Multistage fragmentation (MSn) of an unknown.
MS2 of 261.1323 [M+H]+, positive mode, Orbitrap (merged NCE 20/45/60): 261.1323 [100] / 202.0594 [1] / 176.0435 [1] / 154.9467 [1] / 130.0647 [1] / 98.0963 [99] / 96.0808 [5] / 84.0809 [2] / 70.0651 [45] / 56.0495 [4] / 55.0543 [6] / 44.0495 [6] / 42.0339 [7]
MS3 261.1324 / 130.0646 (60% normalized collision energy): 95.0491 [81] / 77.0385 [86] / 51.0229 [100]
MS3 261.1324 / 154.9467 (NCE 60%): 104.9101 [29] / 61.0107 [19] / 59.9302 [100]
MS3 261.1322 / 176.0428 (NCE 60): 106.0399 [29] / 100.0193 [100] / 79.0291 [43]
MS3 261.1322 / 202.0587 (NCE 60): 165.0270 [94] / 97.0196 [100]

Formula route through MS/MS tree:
C11H16F3N4+, minus C5H11N gives C6H5F3N3+
C11H16F3N4+, minus C3H9N gives C8H7F3N3+
{"formula": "C11H15F3N4", "smiles": "CN1CCCC1CNc1nccc(C(F)(F)F)n1"}
